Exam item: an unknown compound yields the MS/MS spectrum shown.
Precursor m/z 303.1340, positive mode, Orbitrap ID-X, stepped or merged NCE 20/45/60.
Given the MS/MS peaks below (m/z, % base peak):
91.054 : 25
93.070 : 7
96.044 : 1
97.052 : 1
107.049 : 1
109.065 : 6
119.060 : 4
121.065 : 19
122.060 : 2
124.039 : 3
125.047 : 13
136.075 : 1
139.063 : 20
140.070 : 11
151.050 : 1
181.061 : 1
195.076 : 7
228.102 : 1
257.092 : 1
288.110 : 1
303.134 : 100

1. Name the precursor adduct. [M+H]+
2. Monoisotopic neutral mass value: 302.1267
3. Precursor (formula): C16H19N2O4+
4. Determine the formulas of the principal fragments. 139.063 C7H9NO2+, 121.065 C8H9O+, 91.054 C7H7+
5. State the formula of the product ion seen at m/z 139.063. C7H9NO2+
6. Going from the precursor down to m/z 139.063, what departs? C9H10NO2
7. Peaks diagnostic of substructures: 91.054 = benzyl/tropylium
8. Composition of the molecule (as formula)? C16H18N2O4
9. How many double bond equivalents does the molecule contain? 9
10. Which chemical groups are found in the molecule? amide; methoxy; benzene ring; pyridine
11. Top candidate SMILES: COc1ccccc1CNC(=O)c1cc(=O)c(OC)cn1C
